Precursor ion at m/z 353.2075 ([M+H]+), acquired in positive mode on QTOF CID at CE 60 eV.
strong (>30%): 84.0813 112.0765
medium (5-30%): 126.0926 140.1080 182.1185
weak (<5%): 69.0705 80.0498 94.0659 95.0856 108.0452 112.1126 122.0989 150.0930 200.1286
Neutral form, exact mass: 352.1998
Characteristic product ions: 84.0813 = tetrahydropyridinium (piperidine type)
Deduce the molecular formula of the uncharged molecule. C18H28N2O5
Anyone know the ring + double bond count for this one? 6
Which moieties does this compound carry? ester; amide; methoxy; piperidine
SMILES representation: COC(=O)C1CC2C(CCC(C)N2C(=O)C2CCCN(C(C)=O)C2)O1
